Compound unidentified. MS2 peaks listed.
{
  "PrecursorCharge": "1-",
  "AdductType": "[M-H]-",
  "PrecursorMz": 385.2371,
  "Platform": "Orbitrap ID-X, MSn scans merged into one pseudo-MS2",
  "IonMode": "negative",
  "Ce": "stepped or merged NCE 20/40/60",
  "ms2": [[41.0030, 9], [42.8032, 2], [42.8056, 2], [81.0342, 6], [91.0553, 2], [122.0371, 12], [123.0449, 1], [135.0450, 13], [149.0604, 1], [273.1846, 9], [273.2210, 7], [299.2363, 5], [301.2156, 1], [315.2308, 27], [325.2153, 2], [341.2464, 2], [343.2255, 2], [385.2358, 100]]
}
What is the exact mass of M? 386.2457
Calculated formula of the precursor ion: C24H33O4-
Which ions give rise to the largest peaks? 135.0450 C8H7O2-; 122.0371 C7H6O2-; 81.0342 C5H5O-
Best-fit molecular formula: C24H34O4
Compound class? Benzenoids > Phenols > Benzenediols
SMILES: Oc1cc(O)cc(CCCCCCCCCCCCc2cc(O)cc(O)c2)c1
